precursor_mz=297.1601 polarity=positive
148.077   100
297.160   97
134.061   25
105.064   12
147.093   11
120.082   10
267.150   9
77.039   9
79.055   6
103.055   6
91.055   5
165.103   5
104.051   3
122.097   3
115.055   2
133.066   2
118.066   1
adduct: [M+H]+
formula: C18H20N2O2
precursor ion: C18H21N2O2+
fragments: 148.077 C9H10NO+; 147.093 C9H11N2+; 134.061 C8H8NO+
smiles: CN(C)c1ccc(C(=O)NC2(c3ccccc3)COC2)cc1
instrument: Bruker timsTOF Pro 2
collision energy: stepped 20/40/60 eV
ccs: 172.4
